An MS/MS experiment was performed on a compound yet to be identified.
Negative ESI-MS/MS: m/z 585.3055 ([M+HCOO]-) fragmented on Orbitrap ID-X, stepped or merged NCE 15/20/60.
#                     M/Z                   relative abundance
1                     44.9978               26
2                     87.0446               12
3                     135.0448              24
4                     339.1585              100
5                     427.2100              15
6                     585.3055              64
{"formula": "C32H44O7", "smiles": "CC(C)C(=O)OCC(=O)C12OC(C3CCCCC3)OC1CC1C3CCC4=CC(=O)C=CC4(C)C3C(O)CC12C", "name": "Ciclesonide"}
